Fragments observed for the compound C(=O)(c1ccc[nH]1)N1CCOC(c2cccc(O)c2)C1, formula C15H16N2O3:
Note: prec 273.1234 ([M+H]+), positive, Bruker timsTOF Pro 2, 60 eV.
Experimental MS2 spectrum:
66.0347 20 <C4H4N+>; 77.0394 22 <C6H5+>; 79.0549 10 <C6H7+>; 91.0550 70 <C7H7+>; 94.0295 100 <C5H4NO+>; 103.0547 9 <C8H7+>; 107.0497 29 <C7H7O+>; 115.0545 29 <C9H7+>; 118.0651 9 <C8H8N+>; 119.0501 9 <C8H7O+>; 127.0550 16 <C10H7+>; 133.0524 9 <C8H7NO+>; 134.0603 21 <C8H8NO+>; 135.0682 8 <C8H9NO+>; 146.0608 17 <C9H8NO+>
